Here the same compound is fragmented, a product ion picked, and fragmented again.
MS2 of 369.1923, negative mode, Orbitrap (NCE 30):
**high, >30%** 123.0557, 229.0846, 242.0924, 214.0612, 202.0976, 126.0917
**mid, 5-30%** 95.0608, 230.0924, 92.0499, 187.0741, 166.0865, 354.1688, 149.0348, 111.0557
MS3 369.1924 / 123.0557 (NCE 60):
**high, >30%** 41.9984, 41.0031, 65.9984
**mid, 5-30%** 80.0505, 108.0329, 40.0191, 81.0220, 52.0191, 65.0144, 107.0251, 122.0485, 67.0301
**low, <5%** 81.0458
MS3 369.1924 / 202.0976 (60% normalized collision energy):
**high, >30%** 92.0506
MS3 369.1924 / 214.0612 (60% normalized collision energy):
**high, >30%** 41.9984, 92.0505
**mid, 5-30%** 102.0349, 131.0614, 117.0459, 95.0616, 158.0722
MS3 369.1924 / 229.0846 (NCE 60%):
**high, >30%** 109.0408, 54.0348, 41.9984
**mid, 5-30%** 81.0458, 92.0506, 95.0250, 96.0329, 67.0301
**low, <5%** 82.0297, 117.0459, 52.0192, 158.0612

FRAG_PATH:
C20H25N4O3-, minus C14H18N2O2 gives C6H7N2O-
C20H25N4O3-, minus C9H13NO2 gives C11H12N3O-
C20H25N4O3-, minus C9H17NO gives C11H8N3O2-
C20H25N4O3-, minus C8H14NO gives C12H11N3O2-
Question: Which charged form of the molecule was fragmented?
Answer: [M-H]-
Question: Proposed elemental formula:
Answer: C20H26N4O3
Question: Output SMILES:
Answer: C1CCCCC1C(=O)NCC(=O)Nc1c(C)n(C)n(-c2ccccc2)c1=O
